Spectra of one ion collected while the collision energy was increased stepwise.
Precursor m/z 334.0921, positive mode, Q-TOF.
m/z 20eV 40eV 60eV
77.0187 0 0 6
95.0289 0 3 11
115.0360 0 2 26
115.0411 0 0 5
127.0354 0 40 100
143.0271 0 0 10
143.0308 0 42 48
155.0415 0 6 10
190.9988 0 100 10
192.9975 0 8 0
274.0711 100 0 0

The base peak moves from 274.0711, C12H14F2NO2S+, at the lowest energy to 127.0354, C7H5F2+, at the highest.
So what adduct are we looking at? [M+H]+
Fragment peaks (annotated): 274.0711 C12H14F2NO2S+, 190.9988 C7H5F2O2S+, 127.0354 C7H5F2+, 115.0360 C6H5F2+, 95.0289 C6H4F+
Elemental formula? C14H17F2NO4S
Any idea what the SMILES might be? Cc1cc(S(=O)(=O)N2CCCCC2CC(=O)O)c(F)cc1F
